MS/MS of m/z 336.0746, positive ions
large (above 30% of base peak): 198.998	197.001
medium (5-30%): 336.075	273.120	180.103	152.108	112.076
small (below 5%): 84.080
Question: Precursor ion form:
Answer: [M+H]+
Question: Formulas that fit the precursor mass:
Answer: C15H14ClN3O4 (+0.1 ppm), C8H13F4N5O3S (-0.6 ppm), C7H16Cl2FN7O3 (-0.7 ppm), C9H19Cl2N3O6 (+6.7 ppm), C10H11F6N3O3 (-9.4 ppm); 88 CHNOPSFCl formulas within 10 ppm
Question: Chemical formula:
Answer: C15H14ClN3O4
Question: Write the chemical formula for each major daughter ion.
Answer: 197.001 C9H6ClO3+
Question: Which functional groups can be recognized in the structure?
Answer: amide, benzene ring, pyrrolidine, aryl chloride
Question: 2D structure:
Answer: O=C(c1cc(Cl)c2c(c1)OCCO2)N1CCCC1c1ncon1
Question: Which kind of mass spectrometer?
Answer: Bruker timsTOF Pro 2
Question: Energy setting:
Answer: 20 eV
Question: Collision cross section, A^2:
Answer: 174.9
